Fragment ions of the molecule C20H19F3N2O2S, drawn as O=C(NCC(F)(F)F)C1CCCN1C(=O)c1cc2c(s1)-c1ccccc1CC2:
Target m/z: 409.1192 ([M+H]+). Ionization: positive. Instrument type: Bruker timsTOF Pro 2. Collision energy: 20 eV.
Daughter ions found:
0-5%: m/z 215.035, 312.087, 409.119 [C20H20F3N2O2S+]
5-30%: m/z 282.095 [C17H16NOS+]
30-100%: m/z 213.037, 310.090 [C18H16NO2S+]
